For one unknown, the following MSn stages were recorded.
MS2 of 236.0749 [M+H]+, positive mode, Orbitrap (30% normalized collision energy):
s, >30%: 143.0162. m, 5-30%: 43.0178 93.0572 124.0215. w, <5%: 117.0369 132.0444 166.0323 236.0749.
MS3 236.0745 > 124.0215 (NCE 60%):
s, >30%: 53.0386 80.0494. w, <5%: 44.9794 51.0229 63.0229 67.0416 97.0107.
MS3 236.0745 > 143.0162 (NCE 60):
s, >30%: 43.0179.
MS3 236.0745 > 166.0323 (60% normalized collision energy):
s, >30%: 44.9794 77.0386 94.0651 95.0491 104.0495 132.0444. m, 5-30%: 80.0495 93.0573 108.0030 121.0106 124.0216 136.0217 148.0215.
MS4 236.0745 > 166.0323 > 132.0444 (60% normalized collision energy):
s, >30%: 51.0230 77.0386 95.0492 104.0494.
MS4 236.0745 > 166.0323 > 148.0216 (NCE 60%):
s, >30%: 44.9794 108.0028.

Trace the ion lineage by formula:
C12H14NO2S+ -(C6H8O2)-> C6H6NS+
C12H14NO2S+ -(C6H7N)-> C6H7O2S+
C12H14NO2S+ -(C4H6O)-> C8H8NOS+ -(H2S)-> C8H6NO+
C12H14NO2S+ -(C4H6O)-> C8H8NOS+ -(H2O)-> C8H6NS+
1. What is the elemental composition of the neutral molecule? C12H13NO2S
2. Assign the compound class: Benzenoids > Benzene and substituted derivatives > Anilides
3. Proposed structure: CC1=C(C(=O)Nc2ccccc2)SCCO1
4. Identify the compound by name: Carboxin
